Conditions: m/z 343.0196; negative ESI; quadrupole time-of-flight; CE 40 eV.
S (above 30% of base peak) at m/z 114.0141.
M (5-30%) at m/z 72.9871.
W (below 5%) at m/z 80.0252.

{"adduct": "[M-H]-", "formula": "C13H14Cl2N4OS", "groups": "urea, benzene ring, aryl chloride", "smiles": "n1nc(C)sc1NC(=O)NC(C)(C)c1ccc(Cl)c(Cl)c1", "name": "1-[2-(3,4-dichlorophenyl)propan-2-yl]-3-(5-methyl-1,3,4-thiadiazol-2-yl)urea"}
